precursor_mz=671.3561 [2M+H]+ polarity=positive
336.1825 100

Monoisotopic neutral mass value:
335.1746
Based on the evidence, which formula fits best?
C19H21N5O
MS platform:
Bruker timsTOF Pro 2
Collision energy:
20 eV
CCS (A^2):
260.5
